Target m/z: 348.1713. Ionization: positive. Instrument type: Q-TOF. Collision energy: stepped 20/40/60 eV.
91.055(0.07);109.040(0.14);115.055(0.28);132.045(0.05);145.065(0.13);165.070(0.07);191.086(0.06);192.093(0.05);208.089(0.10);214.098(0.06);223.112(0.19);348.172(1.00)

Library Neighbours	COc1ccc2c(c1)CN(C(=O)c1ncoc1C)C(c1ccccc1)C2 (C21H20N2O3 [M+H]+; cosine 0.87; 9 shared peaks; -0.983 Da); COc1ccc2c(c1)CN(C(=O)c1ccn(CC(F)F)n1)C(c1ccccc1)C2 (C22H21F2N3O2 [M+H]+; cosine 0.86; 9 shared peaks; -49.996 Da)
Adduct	[M+H]+
Formula	C21H21N3O2
Fragments	223.112 C16H15O+; 208.089 C13H10N3+; 191.086 C15H11+; 165.070 C13H9+; 145.065 C10H9O+; 115.055 C9H7+; 109.040 C5H5N2O+; 91.055 C7H7+
Smiles	c1cc(C(=O)N2Cc3cc(OC)ccc3CC2c2ccccc2)n(C)n1
